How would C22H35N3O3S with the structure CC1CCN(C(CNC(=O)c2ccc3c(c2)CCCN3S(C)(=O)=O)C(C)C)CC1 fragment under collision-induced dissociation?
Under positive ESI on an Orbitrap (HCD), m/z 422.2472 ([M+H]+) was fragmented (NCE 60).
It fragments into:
over 30%: m/z 131.0729 [C9H9N+] 159.0678 [C10H9NO+] 238.0534 [C11H12NO3S+]
5 to 30%: m/z 69.0698 [C5H9+] 132.0808 [C9H10N+] 176.0946 [C10H12N2O+] 187.1357 [C13H17N+] 244.1573 [C15H20N2O+]
